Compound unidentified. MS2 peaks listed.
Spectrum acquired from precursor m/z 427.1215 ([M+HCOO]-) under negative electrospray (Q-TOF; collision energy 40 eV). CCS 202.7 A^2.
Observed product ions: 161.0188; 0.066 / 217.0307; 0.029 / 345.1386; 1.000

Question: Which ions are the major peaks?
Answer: 345.1386 C17H21N4O2S-
Question: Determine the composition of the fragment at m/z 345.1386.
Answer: C17H21N4O2S-
Question: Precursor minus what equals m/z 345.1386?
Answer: CH3ClO2
Question: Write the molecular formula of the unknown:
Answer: C17H23ClN4O2S
Question: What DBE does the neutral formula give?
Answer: 8
Question: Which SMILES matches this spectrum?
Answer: Cn1cc(C(=O)NCCN2CCOC(C)(C)C2)c(-c2ccc(Cl)s2)n1
